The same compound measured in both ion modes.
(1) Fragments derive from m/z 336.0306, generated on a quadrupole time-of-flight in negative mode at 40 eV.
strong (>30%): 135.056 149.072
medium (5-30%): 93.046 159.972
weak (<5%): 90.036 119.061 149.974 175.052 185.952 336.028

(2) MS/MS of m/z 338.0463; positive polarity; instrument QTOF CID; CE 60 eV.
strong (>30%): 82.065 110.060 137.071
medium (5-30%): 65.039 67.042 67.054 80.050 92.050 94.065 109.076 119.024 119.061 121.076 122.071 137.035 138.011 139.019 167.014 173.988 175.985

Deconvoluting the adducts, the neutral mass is 337.0379 from 336.0306 as [M-H]-, 337.0390 from 338.0463 as [M+H]+.
Which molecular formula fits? C15H13Cl2N3O2
Main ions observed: from the [M-H]- precursor, 185.952 C7H2Cl2NO-, 159.972 C6H4Cl2N-, 149.072 C8H9N2O-, 135.056 C7H7N2O-, 93.046 C5H5N2-
Resolved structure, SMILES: O=C(Cn1cnc2c(c1=O)CCC2)Nc1ccc(Cl)c(Cl)c1
